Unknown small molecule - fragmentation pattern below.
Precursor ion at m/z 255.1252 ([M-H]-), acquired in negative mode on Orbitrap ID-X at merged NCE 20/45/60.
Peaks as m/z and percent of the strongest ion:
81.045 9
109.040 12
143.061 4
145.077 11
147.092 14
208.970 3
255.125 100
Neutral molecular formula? C14H16N4O. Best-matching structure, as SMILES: C1(c2cccnc2)CCCN1C(=O)c1cn[nH]c1C.
